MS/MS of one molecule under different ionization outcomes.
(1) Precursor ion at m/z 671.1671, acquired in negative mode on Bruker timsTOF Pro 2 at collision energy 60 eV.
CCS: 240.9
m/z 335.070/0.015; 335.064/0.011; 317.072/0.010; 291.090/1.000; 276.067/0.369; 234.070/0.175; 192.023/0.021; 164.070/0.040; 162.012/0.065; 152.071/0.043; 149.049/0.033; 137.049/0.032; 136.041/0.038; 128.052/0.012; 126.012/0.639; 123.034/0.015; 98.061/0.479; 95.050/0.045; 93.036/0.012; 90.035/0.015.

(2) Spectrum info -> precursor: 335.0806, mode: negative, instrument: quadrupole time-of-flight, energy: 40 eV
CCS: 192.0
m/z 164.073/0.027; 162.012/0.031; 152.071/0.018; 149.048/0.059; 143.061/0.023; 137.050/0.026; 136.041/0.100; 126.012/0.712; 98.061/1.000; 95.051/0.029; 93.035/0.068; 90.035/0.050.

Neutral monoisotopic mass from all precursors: 336.0872 from 671.1671 as [2M-H]-, 336.0879 from 335.0806 as [M-H]-.
Formula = C16H17ClN2O4
Fragments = from the [2M-H]- precursor, 291.090 C15H16ClN2O2-; 162.012 C9H5ClN-; 126.012 C6H5ClN-; 98.061 C5H8NO-; 95.050 C6H7O-
Smiles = CN(C(=O)C1(C(=O)O)CC1)C1CCN(c2ccccc2Cl)C1=O
